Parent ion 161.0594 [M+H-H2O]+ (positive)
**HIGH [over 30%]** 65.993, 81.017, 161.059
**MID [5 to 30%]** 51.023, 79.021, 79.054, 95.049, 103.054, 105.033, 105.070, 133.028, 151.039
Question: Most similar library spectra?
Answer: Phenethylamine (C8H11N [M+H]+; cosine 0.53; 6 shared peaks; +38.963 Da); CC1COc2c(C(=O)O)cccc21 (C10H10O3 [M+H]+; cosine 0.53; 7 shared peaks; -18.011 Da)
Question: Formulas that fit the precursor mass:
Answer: C8H12F2S (-0.5 ppm), C10H10O3 (-1.7 ppm), C5H11ClN4O (+3.1 ppm)
Question: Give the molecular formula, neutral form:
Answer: C10H10O3
Question: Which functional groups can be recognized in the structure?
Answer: carboxylic acid, benzene ring
Question: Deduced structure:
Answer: CC1Cc2cccc(C(=O)O)c2O1
Question: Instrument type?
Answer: Orbitrap ID-X, MSn scans merged into one pseudo-MS2
Question: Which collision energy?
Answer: stepped or merged NCE 20/40/45/60
